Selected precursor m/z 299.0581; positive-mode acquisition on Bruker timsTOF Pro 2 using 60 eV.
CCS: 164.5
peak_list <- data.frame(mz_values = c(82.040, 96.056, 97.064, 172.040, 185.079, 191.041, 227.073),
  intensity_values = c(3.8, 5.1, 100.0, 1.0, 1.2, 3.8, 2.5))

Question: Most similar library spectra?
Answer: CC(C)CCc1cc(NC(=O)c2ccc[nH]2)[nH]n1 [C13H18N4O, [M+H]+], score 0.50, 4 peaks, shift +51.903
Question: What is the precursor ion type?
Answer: [M+H]+
Question: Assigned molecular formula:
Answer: C12H9F3N4S
Question: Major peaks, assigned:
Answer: 97.064 C4H7N3+, 96.056 C4H6N3+, 82.040 C3H4N3+
Question: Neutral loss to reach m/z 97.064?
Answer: C8H3F3NS
Question: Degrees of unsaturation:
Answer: 9
Question: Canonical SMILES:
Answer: Cn1cnnc1CSc1ccc(C#N)c(C(F)(F)F)c1
Question: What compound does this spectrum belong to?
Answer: 4-{[(4-methyl-4H-1,2,4-triazol-3-yl)methyl]sulfanyl}-2-(trifluoromethyl)benzonitrile
